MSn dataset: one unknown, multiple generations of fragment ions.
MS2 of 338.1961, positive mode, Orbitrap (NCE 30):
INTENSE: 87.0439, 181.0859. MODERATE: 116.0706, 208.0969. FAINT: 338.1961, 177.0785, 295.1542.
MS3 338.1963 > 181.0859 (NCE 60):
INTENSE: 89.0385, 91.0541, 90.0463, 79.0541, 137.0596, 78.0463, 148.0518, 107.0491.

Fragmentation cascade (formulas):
C18H28NO5+ -(C8H15NO2)-> C10H13O3+
ADDUCT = [M+H]+
FORMULA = C18H27NO5
SMILES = COc1cc(C2NCCC3(OCCO3)C2(C)C)cc(OC)c1OC
